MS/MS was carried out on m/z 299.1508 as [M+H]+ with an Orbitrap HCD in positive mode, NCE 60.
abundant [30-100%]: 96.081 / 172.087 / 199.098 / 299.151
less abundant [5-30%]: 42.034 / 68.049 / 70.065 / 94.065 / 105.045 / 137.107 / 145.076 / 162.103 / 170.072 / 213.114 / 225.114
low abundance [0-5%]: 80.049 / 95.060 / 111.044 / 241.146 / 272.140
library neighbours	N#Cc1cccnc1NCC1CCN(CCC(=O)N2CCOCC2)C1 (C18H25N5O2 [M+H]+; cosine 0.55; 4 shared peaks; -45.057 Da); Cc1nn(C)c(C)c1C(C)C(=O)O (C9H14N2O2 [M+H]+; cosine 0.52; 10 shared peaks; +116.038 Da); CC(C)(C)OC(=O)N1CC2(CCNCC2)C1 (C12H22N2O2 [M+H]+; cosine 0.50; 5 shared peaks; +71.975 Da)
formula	C16H18N4O2
fragments	199.098 C11H11N4+, 172.087 C10H10N3+, 96.081 C6H10N+
rdbe	10
groups	pyridine, morpholine, pyrimidine
smiles	Cc1cc(N2CC3COCC(C2)O3)nc(-c2cccnc2)n1
